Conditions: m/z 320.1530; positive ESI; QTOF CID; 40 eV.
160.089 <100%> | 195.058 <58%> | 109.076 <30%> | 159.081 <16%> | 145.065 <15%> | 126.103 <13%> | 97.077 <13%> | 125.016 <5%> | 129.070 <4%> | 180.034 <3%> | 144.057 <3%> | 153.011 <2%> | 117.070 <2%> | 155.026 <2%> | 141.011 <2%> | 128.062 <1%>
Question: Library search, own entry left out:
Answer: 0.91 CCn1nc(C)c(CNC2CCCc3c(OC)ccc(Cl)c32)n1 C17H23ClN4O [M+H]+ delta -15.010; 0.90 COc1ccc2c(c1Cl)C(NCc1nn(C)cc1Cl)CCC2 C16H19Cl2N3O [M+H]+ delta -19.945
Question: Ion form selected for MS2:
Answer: [M+H]+
Question: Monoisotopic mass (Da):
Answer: 319.1451
Question: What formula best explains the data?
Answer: C17H22ClN3O
Question: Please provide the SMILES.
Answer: COc1ccc(Cl)c2c1CCCC2NCc1cc(C)nn1C
